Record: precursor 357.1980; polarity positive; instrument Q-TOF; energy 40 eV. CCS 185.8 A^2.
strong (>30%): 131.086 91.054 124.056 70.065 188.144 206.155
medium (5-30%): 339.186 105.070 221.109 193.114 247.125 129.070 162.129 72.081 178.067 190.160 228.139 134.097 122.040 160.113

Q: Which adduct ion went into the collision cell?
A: [M+H]+
Q: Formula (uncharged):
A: C21H25FN2O2
Q: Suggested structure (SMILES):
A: CN(CC(O)CCc1ccccc1)C1CCN(c2ccccc2F)C1=O
